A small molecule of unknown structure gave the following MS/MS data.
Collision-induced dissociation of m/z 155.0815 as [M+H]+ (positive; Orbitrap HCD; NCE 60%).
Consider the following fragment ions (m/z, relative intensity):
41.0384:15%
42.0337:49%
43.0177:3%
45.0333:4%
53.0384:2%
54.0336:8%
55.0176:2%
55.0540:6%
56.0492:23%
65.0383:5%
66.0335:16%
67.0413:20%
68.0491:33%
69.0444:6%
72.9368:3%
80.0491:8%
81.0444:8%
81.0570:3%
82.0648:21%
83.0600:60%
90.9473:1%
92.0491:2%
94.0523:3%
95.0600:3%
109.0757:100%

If [M+H]+ is correct, the neutral compound is 155.0815 - 1.0073 = 154.0742 Da.
Single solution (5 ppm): C7H10N2O2, 0.0 ppm, RDBE 4.
Main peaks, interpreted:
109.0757 C6H9N2+, loss of formic acid (or H2O + CO) (CH2O2)
83.0600 C4H7N2+, loss of C3H4O2
81.0444 C4H5N2+, loss of C3H6O2 (methyl acetate or propionic acid)
66.0335 C4H4N+, loss of C3H7NO2
41.0384 C3H5+, loss of C4H6N2O2
The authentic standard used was 2-(5-methyl-1H-pyrazol-1-yl)propanoic acid, C7H10N2O2, SMILES CC(C(=O)O)n1nccc1C.
